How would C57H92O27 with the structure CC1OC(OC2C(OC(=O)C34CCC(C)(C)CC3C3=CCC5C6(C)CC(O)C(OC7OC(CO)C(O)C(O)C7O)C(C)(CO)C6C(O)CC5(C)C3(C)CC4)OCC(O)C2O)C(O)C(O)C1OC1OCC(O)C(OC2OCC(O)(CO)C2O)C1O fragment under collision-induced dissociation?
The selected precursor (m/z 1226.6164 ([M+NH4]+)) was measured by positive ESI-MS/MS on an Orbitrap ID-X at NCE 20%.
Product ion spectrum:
[115.039, 0.25] C5H7O3+, [122.081, 0.55], [225.076, 0.24], [259.169, 1.00], [265.092, 0.30] C10H17O8+, [279.107, 0.61] C11H19O8+, [451.322, 0.43], [469.331, 0.87]
